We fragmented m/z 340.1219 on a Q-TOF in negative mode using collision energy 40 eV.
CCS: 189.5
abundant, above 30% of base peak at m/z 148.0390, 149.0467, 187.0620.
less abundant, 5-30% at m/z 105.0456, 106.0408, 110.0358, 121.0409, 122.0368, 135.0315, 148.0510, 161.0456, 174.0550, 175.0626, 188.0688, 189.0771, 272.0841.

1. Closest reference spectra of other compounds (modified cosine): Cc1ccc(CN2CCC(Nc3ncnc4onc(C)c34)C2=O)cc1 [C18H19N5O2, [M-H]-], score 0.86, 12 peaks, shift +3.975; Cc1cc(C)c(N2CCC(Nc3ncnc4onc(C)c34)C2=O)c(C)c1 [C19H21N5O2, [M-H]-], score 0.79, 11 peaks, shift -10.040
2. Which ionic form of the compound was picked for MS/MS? [M-H]-
3. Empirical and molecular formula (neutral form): C17H16FN5O2
4. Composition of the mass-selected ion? C17H15FN5O2-
5. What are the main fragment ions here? 189.0771 C9H9N4O-, 187.0620 C9H7N4O-, 175.0626 C8H7N4O-, 161.0456 C7H5N4O-, 149.0467 C6H5N4O-, 148.0510 C7H6N3O-, 135.0315 C5H3N4O-, 106.0408 C5H4N3-
6. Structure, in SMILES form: Cc1noc2ncnc(NC3CCN(Cc4ccc(F)cc4)C3=O)c12
